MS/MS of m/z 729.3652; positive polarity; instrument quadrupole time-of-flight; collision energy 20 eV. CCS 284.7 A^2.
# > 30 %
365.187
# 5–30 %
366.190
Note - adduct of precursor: [2M+H]+. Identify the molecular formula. C22H24N2O3. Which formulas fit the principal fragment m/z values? 365.187 C22H25N2O3+.
